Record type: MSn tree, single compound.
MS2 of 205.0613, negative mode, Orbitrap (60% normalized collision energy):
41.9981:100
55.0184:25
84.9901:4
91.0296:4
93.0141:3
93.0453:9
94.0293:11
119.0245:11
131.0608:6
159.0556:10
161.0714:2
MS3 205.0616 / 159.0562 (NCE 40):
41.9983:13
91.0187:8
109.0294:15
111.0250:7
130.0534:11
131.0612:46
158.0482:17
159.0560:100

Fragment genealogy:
C10H9N2O3-, minus CH2O2 gives C9H7N2O-
ADDUCT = [M-H]-
FORMULA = C10H10N2O3
SMILES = CC1(C(=O)O)CC(=O)N=C2C=CC=CN21
